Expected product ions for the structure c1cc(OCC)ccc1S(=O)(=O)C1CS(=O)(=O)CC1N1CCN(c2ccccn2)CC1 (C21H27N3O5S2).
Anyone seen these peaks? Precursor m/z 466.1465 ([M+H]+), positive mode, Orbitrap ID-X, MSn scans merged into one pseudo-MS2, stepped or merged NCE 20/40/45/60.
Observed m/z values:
121.0760 (100) "C7H9N2+"
147.0916 (41) "C9H11N2+"
78.0338 (35) "C5H4N+"
96.0444 (21)
466.1475 (11) "C21H28N3O5S2+"
51.0229 (9) "C4H3+"
94.0412 (7) "C6H6O+"
95.0603 (6) "C5H7N2+"
122.0725 (5) "C8H10O+"
94.0651 (5) "C6H8N+"
190.1341 (5) "C11H16N3+"
213.0583 (4) "C10H13O3S+"
